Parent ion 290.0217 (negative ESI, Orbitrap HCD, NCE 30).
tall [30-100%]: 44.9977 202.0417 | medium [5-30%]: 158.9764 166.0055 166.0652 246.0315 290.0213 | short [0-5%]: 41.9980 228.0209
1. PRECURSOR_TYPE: [M-H]-
2. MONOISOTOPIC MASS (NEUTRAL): 291.0298
3. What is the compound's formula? C14H10ClNO4
4. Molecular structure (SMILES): O=C(O)c1ccccc1Nc1cc(Cl)ccc1C(=O)O
5. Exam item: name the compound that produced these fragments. Lobenzarit
